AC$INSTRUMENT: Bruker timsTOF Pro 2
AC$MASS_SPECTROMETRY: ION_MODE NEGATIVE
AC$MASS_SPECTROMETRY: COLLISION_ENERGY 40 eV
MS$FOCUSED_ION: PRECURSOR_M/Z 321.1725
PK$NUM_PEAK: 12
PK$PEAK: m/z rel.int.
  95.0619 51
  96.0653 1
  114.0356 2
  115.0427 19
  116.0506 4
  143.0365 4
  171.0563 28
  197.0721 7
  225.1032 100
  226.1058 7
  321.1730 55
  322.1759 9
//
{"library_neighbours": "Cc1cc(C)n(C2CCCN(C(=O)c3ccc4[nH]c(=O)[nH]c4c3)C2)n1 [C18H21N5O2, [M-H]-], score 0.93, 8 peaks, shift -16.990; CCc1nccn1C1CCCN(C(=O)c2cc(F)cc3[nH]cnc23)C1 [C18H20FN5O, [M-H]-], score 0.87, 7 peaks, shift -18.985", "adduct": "[M-H]-", "neutral_mass": "322.1794", "formula": "C19H22N4O", "fragments": "225.1032 C14H13N2O-, 197.0721 C12H9N2O-, 171.0563 C10H7N2O-, 116.0506 C8H6N-, 115.0427 C8H5N-, 95.0619 C5H7N2-", "name": "6-[3-(3,5-dimethyl-1H-pyrazol-1-yl)piperidine-1-carbonyl]-1H-indole", "smiles": "c1(C(=O)N2CCCC(n3nc(C)cc3C)C2)ccc2cc[nH]c2c1"}
